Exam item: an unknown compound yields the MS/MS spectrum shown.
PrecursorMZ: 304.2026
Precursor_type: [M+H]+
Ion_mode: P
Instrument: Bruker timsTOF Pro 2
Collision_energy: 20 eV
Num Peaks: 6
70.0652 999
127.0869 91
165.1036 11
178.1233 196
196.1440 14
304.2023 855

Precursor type [M+H]+; M(neutral) = 304.2026 - 1.0073 = 303.1953 Da.
formula_candidates=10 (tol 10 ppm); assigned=C17H25N3O2; error=+2.1 ppm; rdbe=7
Key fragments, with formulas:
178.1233 C11H16NO+, loss of C6H10N2O
127.0869 C6H11N2O+, loss of C11H15NO
70.0652 C4H8N+, loss of C13H18N2O2; pyrrolinium (proline/pyrrolidine immonium)
Observed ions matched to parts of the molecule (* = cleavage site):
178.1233 *C1CCCN1C(=O)CC1C=CCC1
127.0869 *c1c(C)nn(C)c1OC
70.0652 *C1CCCN1*
The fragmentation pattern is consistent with COc1c(C2CCCN2C(=O)CC2C=CCC2)c(C)nn1C, formula C17H25N3O2.
